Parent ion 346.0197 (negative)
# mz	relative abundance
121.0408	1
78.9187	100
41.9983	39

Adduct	[M-H]-
Formula	C15H14BrN3O2
Rdbe	10
Smiles	O=C(NCCNC(=O)c1ccccc1Br)c1ccncc1
Instrument	Orbitrap ID-X
Collision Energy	60% (normalized)
